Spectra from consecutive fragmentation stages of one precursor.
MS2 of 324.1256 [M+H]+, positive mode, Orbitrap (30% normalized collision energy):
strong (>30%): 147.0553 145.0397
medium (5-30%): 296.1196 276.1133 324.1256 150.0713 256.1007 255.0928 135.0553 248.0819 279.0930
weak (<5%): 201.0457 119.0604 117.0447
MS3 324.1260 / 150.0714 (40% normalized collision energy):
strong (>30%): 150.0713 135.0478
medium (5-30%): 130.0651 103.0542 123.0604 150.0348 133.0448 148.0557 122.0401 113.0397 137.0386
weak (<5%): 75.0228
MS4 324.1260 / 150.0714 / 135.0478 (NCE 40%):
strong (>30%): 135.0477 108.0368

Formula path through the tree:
C17H15FN5O+, minus C8H6N4O gives C9H9FN+, minus CH3 gives C8H6FN+
FORMULA: C17H14FN5O
SMILES: O=C(c1cncc(-n2ccnn2)c1)N1CCCc2ccc(F)cc21
NAME: 7-fluoro-1-[5-(1H-1,2,3-triazol-1-yl)pyridine-3-carbonyl]-1,2,3,4-tetrahydroquinoline
